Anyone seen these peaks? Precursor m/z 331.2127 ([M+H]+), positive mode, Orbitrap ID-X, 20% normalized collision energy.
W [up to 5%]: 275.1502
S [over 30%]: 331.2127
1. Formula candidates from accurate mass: C18H26N4O2 (-0.5 ppm), C13H29F3N4S (-3.3 ppm), C17H30O6 (+3.6 ppm), C15H27FN4O3 (-3.9 ppm); 12 CHNOPSFCl formulas within 5 ppm
2. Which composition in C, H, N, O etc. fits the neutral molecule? C18H26N4O2
3. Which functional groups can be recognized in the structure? lactam, piperidine, morpholine, pyrrolidine, pyrimidine
4. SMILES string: Cc1cc(N2C3CCC2CC2(C3)CN(C)C(=O)C(C)O2)nc(C)n1
